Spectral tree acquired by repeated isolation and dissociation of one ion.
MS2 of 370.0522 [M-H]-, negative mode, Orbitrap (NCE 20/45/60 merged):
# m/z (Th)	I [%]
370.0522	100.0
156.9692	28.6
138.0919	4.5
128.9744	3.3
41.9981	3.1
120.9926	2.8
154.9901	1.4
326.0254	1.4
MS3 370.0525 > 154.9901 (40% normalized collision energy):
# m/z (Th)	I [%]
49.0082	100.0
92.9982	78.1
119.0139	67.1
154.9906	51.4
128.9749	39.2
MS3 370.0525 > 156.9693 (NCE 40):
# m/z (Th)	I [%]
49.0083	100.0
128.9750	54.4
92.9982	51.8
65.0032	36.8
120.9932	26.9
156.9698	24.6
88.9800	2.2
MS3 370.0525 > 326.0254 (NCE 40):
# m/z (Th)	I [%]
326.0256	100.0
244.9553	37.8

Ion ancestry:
C16H17ClNO5S- -(C9H13NO3S)-> C7H4ClO2-
C16H17ClNO5S- -(C2H4O)-> C14H13ClNO4S-
- Formula: C16H18ClNO5S
- Annotation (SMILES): O=C(CC1CCC2CC12)NS(=O)(=O)c1cc2c(cc1Cl)OCCO2
